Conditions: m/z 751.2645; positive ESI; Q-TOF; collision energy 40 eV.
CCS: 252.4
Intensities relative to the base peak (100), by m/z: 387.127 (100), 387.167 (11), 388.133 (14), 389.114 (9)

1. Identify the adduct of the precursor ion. [2M+Na]+
2. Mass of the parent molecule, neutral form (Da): 364.1369
3. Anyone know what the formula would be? C17H21FN4O2S
